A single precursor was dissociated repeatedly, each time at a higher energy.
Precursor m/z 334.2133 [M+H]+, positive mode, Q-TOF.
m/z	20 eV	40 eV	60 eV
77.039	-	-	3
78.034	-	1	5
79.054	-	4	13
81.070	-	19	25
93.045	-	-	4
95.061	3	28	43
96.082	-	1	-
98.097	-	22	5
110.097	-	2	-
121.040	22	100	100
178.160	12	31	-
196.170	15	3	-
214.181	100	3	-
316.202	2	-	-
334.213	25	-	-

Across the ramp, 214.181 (C12H24NO2+) is the base peak at the low end and 121.040 (C6H5N2O+) at the high end.
Fragment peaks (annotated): 214.181 C12H24NO2+; 196.170 C12H22NO+; 178.160 C12H20N+; 121.040 C6H5N2O+; 98.097 C6H12N+; 95.061 C5H7N2+; 81.070 C6H9+; 79.054 C6H7+
Best-fit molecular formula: C18H27N3O3
Enter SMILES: O=C(Nc1ccncc1)N(CC1(O)CCCC1)CC1(O)CCCC1
